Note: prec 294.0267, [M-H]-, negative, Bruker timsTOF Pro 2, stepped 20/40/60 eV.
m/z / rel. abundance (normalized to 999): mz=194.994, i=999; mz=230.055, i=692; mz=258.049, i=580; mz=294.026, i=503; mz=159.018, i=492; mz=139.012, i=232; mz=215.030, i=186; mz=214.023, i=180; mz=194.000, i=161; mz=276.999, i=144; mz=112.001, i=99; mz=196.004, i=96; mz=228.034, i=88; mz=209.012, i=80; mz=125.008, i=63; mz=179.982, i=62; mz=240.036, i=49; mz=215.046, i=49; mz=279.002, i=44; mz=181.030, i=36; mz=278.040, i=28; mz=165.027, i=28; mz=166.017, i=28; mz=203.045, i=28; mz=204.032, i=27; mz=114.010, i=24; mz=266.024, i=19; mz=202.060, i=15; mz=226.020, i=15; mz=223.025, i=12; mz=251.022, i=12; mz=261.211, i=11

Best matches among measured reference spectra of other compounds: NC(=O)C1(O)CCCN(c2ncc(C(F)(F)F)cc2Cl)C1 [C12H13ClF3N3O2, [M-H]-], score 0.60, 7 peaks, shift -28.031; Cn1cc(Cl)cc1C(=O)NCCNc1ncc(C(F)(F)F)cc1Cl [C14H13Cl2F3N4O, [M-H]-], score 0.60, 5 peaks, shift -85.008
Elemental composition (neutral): C10H9ClF3N3O2
Identify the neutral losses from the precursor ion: ClH (hydrogen chloride) to 258.049
In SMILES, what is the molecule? NC(=O)C1(O)CN(c2ncc(C(F)(F)F)cc2Cl)C1
